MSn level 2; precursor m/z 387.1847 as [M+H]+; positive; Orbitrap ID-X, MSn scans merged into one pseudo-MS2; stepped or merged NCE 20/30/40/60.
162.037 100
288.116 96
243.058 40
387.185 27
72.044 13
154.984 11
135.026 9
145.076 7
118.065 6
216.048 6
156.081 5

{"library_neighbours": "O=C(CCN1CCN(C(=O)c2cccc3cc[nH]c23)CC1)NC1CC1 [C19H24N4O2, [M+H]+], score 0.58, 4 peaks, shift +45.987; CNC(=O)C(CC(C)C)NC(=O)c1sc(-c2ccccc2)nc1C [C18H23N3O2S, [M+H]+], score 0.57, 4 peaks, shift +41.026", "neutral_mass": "386.1776", "formula": "C20H26N4O2S", "fragments": "72.044 C3H6NO+", "groups": "amide, methoxy, benzene ring, imidazole, thiazole", "smiles": "c1(C(=O)N(C)C)sc2nc(-c3cccc(C)c3)c(NCCCOC)n2c1C", "name": "5-[(3-METHOXYPROPYL)AMINO]-N,N,3-TRIMETHYL-6-(3-METHYLPHENYL)IMIDAZO[2,1-B][1,3]THIAZOLE-2-CARBOXAMIDE"}
